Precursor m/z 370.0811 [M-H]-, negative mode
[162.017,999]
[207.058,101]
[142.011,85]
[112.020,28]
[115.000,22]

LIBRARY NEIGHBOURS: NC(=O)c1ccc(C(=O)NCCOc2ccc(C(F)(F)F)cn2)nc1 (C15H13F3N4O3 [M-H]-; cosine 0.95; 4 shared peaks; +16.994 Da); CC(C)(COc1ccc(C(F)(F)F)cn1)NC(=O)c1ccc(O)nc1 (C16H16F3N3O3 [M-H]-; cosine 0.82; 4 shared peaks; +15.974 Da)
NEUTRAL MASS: 371.0893
CANDIDATE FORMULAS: C16H13F4N3O3 (-2.5 ppm), C11H19ClF5N3OS (+7.1 ppm), C15H27Cl2NOS2 (-7.4 ppm); 128 CHNOPSFCl formulas within 10 ppm
FORMULA: C16H13F4N3O3
SMILES: c1nc(OC2CCN(C(=O)c3cc(F)cnc3O)C2)ccc1C(F)(F)F
INSTRUMENT: Bruker timsTOF Pro 2
COLLISION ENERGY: 40 eV
CCS: 259.1
